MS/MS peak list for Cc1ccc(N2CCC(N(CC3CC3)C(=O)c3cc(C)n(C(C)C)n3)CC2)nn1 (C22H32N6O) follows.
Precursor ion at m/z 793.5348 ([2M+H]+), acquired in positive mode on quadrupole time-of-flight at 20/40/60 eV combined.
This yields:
intense [over 30%] | 397.272 [C22H33N6O+]
moderate [5 to 30%] | 176.119 [C10H14N3+]
faint [up to 5%] | 122.071 [C6H8N3+]; 343.222 [C18H27N6O+]
Collision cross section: 288.5
